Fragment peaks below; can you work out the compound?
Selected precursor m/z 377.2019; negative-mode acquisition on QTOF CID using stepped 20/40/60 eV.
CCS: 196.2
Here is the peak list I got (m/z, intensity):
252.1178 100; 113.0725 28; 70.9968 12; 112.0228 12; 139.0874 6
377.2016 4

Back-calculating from [M-H]-, 377.2019 + 1.0073 yields a neutral mass of 378.2092 Da.
51 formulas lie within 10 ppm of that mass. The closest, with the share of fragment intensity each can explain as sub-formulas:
C19H30N4O2S +0.6 ppm, 100%
C16H31FN4O3S -2.4 ppm, 100%
C17H35N2O3PS -3.8 ppm, 100%
Equal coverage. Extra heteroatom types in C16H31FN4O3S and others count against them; C19H30N4O2S stands (+0.6 ppm, RDBE 7).
Identify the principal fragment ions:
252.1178 C12H18N3OS-, loss of C7H11NO
139.0874 C7H11N2O-, loss of C12H18N2OS
113.0725 C5H9N2O-, loss of C14H20N2OS
112.0228 C5H6NS-, loss of C14H23N3O2
Substructure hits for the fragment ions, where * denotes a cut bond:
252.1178 *N1CCCC1C(=O)NC(C)c1sc(C)nc1C
112.0228 *c1sc(C)nc1C
Best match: N1-cyclohexyl-N2-[1-(2,4-dimethyl-1,3-thiazol-5-yl)ethyl]pyrrolidine-1,2-dicarboxamide (C19H30N4O2S), SMILES Cc1nc(C)c(C(C)NC(=O)C2CCCN2C(=O)NC2CCCCC2)s1
